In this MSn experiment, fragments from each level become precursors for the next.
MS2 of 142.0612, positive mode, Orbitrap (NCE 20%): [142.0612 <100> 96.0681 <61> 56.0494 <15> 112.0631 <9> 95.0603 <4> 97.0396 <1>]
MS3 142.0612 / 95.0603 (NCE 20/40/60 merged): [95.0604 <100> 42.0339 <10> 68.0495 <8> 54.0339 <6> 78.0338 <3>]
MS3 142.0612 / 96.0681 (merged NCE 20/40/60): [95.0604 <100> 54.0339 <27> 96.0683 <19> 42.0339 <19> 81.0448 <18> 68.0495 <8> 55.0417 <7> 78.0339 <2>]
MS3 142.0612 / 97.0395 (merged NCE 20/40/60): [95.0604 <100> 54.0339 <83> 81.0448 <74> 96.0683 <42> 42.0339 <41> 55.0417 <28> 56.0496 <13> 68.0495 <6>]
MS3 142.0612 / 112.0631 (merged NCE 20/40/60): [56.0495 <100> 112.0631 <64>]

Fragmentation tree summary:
C5H8N3O2+, minus HNO2 gives C5H7N2+
C5H8N3O2+, minus NO2 gives C5H8N2+
C5H8N3O2+, minus CH3NO gives C4H5N2O+
C5H8N3O2+, minus NO gives C5H8N2O+
Adduct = [M+H]+
Formula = C5H7N3O2
Smiles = Cc1ncc([N+](=O)[O-])n1C
Name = dimetridazole
